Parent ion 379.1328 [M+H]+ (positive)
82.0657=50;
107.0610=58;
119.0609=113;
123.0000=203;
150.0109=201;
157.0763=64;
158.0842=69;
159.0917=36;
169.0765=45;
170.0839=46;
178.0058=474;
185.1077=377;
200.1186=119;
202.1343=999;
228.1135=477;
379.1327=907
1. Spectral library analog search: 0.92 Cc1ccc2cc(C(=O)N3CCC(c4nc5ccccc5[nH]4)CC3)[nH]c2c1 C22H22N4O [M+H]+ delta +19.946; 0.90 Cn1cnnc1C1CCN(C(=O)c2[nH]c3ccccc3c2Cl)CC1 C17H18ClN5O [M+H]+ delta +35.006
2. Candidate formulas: C26H18O3 (-0.2 ppm), C21H19ClN4O (+2.1 ppm), C18H19FN2O6 (+7.4 ppm); 132 CHNOPSFCl formulas within 10 ppm
3. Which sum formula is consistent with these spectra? C21H19ClN4O
4. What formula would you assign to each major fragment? 228.1135 C13H14N3O+; 202.1343 C12H16N3+; 178.0058 C9H5ClNO+
5. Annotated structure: O=C(c1cc2cc(Cl)ccc2[nH]1)N1CCC(c2nc3ccccc3[nH]2)CC1
6. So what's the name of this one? 2-[1-(5-chloro-1H-indole-2-carbonyl)piperidin-4-yl]-1H-1,3-benzodiazole
7. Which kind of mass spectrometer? Bruker timsTOF Pro 2
8. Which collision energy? 20/40/60 eV combined
9. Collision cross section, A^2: 193.9
